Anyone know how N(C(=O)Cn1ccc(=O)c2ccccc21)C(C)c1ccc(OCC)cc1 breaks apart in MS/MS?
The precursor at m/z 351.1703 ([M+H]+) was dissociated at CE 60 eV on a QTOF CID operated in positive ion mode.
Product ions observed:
146.0609; 1.00 C9H8NO+
159.0683; 0.28 C10H9NO+
121.0654; 0.27 C8H9O+
130.0657; 0.17 C9H8N+
103.0545; 0.12 C8H7+
158.0603; 0.11 C10H8NO+
77.0387; 0.10 C6H5+
91.0550; 0.09 C7H7+
93.0705; 0.08 C7H9+
203.0814; 0.06 C11H11N2O2+
186.0555; 0.03 C11H8NO2+
104.0505; 0.02 C7H6N+
CCS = 188.9
